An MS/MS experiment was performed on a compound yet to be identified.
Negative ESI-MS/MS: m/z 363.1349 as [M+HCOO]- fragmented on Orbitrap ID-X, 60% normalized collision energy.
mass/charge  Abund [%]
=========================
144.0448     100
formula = C20H18N2O2
groups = amide; benzene ring; pyridine
smiles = CC1Cc2ccccc2C1NC(=O)c1c[nH]c(=O)c2ccccc12
